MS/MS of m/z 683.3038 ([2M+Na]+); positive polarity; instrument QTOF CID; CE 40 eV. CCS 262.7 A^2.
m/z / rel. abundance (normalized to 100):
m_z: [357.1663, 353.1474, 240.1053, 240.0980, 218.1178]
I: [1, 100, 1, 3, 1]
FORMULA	C18H22N2O4
FRAGMENTS	353.1474 C18H22N2NaO4+
SMILES	COCc1cc(C(=O)N2CCCC2(CO)Cc2ccccc2)no1
